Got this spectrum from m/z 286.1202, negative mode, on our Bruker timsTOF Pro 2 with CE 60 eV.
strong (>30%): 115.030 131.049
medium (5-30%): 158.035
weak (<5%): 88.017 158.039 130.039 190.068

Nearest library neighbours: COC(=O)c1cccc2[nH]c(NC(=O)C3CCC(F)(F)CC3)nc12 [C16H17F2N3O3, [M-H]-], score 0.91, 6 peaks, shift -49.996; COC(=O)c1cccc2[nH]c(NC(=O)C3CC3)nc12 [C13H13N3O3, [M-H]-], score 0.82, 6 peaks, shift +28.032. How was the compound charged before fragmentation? [M-H]-. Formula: C15H17N3O3. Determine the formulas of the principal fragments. 158.035 C8H4N3O-, 115.030 C7H3N2-. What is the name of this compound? methyl 2-(3-methylcyclobutaneamido)-1H-1,3-benzodiazole-4-carboxylate. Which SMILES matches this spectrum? COC(=O)c1cccc2[nH]c(NC(=O)C3CC(C)C3)nc12.
